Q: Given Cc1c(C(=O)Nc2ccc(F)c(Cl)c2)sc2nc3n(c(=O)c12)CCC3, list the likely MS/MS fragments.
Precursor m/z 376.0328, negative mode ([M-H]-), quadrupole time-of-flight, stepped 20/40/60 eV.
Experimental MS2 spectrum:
S [above 30% of base peak]: 376.0331 [C17H12ClFN3O2S-],205.0440 [C10H9N2OS-],145.0773
M [5-30%]: 169.9816 [C7H2ClFNO-],94.9967
W [below 5%]: 177.0492 [C9H9N2S-],108.9998,70.9965
Collision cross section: 189.2
